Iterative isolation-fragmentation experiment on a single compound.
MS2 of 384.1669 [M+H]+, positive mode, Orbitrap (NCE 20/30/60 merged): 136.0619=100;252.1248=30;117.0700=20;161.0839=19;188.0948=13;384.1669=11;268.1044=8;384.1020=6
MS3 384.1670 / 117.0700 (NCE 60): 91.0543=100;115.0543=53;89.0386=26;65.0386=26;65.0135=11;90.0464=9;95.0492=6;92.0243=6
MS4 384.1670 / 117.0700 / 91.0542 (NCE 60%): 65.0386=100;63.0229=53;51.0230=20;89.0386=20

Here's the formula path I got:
C19H22N5O4+, minus C10H13N5O4 gives C9H9+, minus C2H2 gives C7H7+
1. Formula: C19H21N5O4
2. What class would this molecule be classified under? Nucleosides, nucleotides, and analogues > Purine nucleosides
3. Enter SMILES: OCC1OC(n2cnc3c(NC4CCc5ccccc54)ncnc32)C(O)C1O
